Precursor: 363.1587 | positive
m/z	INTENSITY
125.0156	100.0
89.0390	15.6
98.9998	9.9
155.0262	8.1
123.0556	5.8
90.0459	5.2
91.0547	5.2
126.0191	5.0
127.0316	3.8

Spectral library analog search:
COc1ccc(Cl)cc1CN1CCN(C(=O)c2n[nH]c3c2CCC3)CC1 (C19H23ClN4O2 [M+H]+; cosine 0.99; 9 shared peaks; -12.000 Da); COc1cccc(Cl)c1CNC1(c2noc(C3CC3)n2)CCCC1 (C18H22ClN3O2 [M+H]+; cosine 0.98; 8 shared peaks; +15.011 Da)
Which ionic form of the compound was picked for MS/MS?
[M+H]+
How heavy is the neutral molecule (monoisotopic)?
362.1510
Molecular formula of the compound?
C18H23ClN4O2
Which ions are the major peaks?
155.0262 C8H8ClO+, 127.0316 C7H8Cl+, 125.0156 C7H6Cl+, 123.0556 C6H7N2O+, 98.9998 C5H4Cl+, 91.0547 C7H7+, 89.0390 C7H5+
Anyone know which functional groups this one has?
amide, methoxy, tertiary amine, benzene ring, piperazine, pyrazole, aryl chloride
Elucidated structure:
COc1ccc(Cl)cc1CN1CCN(C(=O)c2n[nH]c(C)c2C)CC1
Instrument:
Bruker timsTOF Pro 2
CE:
60 eV
Collision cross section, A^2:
190.9
